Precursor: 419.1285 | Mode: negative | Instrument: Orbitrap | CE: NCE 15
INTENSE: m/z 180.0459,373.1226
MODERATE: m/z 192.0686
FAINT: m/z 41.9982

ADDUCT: [M+HCOO]-
FORMULA: C17H16F2N6O2
SMILES: Cc1nnnn1-c1cc(NC(=O)NCC(O)c2ccc(F)cc2)ccc1F
